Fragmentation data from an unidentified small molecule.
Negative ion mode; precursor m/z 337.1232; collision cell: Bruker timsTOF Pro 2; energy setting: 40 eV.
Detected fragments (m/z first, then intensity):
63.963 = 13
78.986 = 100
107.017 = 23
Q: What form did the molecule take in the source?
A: [M-H]-
Q: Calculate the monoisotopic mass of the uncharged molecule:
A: 338.1300
Q: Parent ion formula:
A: C16H21N2O4S-
Q: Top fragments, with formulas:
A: 107.017 C3H7O2S-, 78.986 CH3O2S-, 63.963 O2S-
Q: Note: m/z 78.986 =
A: CH3O2S-
Q: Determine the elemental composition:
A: C16H22N2O4S
Q: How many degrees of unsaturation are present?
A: 7
Q: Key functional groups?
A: amide; benzene ring; piperidine
Q: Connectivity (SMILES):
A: c1ccccc1C(=O)N1CCC(NC(=O)CS(=O)(=O)CC)CC1
